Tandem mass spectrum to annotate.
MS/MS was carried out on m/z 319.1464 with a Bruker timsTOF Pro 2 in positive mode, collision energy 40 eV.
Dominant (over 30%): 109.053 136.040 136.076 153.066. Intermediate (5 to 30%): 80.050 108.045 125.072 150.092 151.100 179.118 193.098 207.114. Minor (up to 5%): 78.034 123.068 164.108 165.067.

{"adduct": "[M+H]+", "neutral_mass": "318.1380", "precursor_ion": "C17H20FN2O3+", "fragments": "179.118 C10H15N2O+, 150.092 C9H12NO+, 136.076 C8H10NO+, 109.053 C6H7NO+, 80.050 C5H6N+", "formula": "C17H19FN2O3", "rdbe": "9", "groups": "amide, benzene ring, pyridine, aryl fluoride", "smiles": "CCC(CNC(=O)c1ccn(C)c(=O)c1)Oc1ccccc1F", "name": "N-[2-(2-fluorophenoxy)butyl]-1-methyl-2-oxo-1,2-dihydropyridine-4-carboxamide"}
